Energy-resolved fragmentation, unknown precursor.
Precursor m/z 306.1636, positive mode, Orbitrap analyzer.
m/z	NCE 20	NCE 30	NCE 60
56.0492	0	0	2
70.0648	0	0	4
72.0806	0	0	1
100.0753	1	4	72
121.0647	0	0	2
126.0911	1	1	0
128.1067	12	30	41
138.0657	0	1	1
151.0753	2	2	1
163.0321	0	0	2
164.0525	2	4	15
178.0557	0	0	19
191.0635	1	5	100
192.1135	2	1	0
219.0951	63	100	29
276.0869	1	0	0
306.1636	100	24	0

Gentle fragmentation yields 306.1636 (C16H24N3OS+) as the main ion, while stronger fragmentation makes 191.0635 (C10H11N2S+) the main ion.
Q: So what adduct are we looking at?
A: [M+H]+
Q: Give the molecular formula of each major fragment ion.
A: 219.0951 C12H15N2S+; 191.0635 C10H11N2S+; 178.0557 C9H10N2S+; 164.0525 C9H10NS+; 128.1067 C7H14NO+; 100.0753 C5H10NO+
Q: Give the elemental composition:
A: C16H23N3OS
Q: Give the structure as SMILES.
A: Cc1ccc2sc(NCCCN3CCOCC3)nc2c1C
